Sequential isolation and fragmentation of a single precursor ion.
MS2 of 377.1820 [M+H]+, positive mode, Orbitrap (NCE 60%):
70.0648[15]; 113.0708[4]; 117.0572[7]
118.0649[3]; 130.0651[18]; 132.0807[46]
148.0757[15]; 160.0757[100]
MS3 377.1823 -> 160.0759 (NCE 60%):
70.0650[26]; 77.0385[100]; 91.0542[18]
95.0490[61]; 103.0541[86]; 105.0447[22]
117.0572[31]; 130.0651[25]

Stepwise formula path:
C18H25N4O5+ -(C8H15N3O4)-> C10H10NO+
Determine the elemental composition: C18H24N4O5. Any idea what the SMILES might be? NC(=O)NCCCC(NC(=O)CCn1ccc2cccc(OC)c21)C(=O)O.
